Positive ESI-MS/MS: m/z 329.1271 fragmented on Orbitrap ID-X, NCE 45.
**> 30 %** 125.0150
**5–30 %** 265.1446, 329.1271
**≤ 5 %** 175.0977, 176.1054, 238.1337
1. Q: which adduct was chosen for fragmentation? [M+H]+
2. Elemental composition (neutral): C16H17ClN6
3. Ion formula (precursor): C16H18ClN6+
4. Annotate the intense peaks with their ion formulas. 125.0150 C7H6Cl+
5. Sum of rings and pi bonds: 11
6. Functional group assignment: benzene ring; piperidine; pyrimidine; aryl chloride
7. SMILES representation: Clc1ccccc1Cn1nnc2c(N3CCCCC3)ncnc21
